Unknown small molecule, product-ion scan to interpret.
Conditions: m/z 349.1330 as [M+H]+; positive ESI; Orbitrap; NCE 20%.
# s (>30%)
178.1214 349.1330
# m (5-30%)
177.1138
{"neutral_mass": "348.1256", "precursor_ion": "C16H21N4O3S+", "fragments": "178.1214 C9H14N4+; 177.1138 C9H13N4+", "formula": "C16H20N4O3S", "rdbe": "9", "groups": "methoxy; sulfonamide; benzene ring; pyrrolidine; pyrimidine", "smiles": "COc1ccc(S(=O)(=O)NCc2ccnc(N3CCCC3)n2)cc1"}
